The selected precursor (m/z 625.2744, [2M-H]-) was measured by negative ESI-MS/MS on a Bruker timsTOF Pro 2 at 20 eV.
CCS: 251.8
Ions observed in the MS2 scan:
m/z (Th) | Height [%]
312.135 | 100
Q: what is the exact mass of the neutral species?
313.1426
Deduce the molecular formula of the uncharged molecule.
C17H19N3O3
